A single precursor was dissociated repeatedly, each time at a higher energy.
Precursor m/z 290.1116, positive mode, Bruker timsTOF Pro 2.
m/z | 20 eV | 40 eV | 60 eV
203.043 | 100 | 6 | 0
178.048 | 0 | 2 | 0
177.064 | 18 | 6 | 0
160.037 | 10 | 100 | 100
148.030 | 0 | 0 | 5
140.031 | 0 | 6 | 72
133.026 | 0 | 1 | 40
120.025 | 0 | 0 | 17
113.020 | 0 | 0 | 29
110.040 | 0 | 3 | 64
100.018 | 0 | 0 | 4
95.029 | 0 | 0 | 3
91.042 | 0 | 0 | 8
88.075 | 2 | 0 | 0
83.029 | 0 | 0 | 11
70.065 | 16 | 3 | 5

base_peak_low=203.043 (C8H6F3N2O+); base_peak_high=160.037 (C7H5F3N+)
Q: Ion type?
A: [M+H]+
Q: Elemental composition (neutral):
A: C12H14F3N3O2
Q: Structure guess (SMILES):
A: O=C(NCc1cccc(C(F)(F)F)n1)NC1CC1CO
